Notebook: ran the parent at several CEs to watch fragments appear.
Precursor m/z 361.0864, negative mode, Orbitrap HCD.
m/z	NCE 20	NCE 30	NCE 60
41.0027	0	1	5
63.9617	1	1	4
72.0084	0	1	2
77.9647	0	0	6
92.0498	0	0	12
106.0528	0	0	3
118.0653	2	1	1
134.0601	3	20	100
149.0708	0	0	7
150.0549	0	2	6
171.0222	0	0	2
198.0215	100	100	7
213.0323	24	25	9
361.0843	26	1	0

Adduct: [M-H]-
Fragments: 134.0601 C8H8NO-; 92.0498 C6H6N-
Formula: C17H18N2O5S
Smiles: CC(=O)Nc1ccc(S(=O)(=O)NC(Cc2ccccc2)C(=O)O)cc1
